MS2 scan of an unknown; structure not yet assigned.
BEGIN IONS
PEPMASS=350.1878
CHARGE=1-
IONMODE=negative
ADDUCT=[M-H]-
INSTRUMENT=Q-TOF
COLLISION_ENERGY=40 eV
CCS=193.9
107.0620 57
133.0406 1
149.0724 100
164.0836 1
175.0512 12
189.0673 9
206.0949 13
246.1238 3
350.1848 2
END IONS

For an [M-H]- ion, the uncharged species has mass 350.1878 + 1.0073 = 351.1951 Da.
Formula: C21H25N3O2, +1.1 ppm, RDBE 11 (one of 32 candidates at 10 ppm).
Interpreting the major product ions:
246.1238 C13H16N3O2-, loss of C8H8
206.0949 C10H12N3O2-, loss of C11H12
189.0673 C10H9N2O2-, loss of C11H15N
175.0512 C9H7N2O2-, loss of C12H17N
149.0724 C8H9N2O-, loss of C13H15NO
107.0620 C6H7N2-, loss of C15H17NO2
These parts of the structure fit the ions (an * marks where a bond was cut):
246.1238 *C(CC)N(*)CC(=O)Nc1cccc(NC(C)=O)c1
206.0949 *N(*)CC(=O)Nc1cccc(NC(C)=O)c1
189.0673 *CC(=O)Nc1cccc(NC(C)=O)c1
175.0512 *C(=O)Nc1cccc(NC(C)=O)c1
The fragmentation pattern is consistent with c1(NC(C)=O)cccc(NC(=O)CN2Cc3ccccc3CC2CC)c1, formula C21H25N3O2.
